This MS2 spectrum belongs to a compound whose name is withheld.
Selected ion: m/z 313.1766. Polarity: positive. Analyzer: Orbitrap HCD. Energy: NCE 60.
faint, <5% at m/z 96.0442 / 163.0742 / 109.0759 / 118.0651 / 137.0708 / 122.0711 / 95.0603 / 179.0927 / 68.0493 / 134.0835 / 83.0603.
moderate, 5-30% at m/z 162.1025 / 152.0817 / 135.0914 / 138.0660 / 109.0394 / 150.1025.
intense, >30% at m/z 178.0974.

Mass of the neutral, [M+H]+ basis: 313.1766 - 1.0073 = 312.1693 Da
Candidates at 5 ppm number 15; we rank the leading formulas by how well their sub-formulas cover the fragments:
C16H20N6O -1.7 ppm, 100%
C8H22ClFN10 -2.6 ppm, 82%
C15H24N2O5 +2.6 ppm, 19%
C16H28N2S2 -0.2 ppm, 14%
The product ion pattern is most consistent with C16H20N6O (mass error -1.7 ppm, RDBE 10).
The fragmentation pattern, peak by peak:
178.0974 C9H12N3O+, loss of C7H9N3
163.0742 C8H9N3O+, loss of C8H12N3
162.1025 C9H12N3+, loss of C7H9N3O
152.0817 C7H10N3O+, loss of C9H11N3
150.1025 C8H12N3+, loss of C8H9N3O
138.0660 C6H8N3O+, loss of C10H13N3
137.0708 C7H9N2O+, loss of C9H12N4
109.0394 C5H5N2O+, loss of C11H16N4
Matched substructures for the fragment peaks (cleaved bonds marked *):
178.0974 *CCN(CC*)c1nccc(OC)n1
109.0394 *c1nccc(OC)n1
What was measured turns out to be COc1ccnc(N2CCN(c3cc(C4CC4)ncn3)CC2)n1, i.e. C16H20N6O.
